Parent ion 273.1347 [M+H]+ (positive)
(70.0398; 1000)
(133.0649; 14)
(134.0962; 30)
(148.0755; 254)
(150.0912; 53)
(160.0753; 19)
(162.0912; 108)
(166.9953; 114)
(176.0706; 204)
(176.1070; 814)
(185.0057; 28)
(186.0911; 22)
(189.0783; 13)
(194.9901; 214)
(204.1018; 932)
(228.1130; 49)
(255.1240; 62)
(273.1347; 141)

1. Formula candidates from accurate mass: C14H16N4O2 (+0.4 ppm), C6H18ClFN8O (-0.7 ppm), C14H24OS2 (+2.1 ppm), C8H22Cl2N6 (-3.2 ppm), C11H17FN4O3 (-3.8 ppm); 9 CHNOPSFCl formulas within 5 ppm
2. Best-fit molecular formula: C14H16N4O2
3. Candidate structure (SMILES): CC(C(=O)N1CCCc2cccc(O)c21)n1cncn1
4. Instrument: Orbitrap ID-X
5. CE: 30% (normalized)
